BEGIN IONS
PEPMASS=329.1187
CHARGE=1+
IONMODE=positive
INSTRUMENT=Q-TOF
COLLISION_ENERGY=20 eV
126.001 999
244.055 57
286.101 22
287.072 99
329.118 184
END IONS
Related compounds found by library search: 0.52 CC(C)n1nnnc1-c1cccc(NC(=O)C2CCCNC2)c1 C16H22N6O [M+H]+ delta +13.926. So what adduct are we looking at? [M+H]+. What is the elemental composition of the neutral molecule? C15H16N6OS. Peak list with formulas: 287.072 C12H11N6OS+; 126.001 C5H4NOS+. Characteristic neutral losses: C3H6 (propene) to 287.072. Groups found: amide, benzene ring, thiazole. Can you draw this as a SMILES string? Cc1ncsc1C(=O)Nc1ccccc1-c1nnnn1C(C)C.
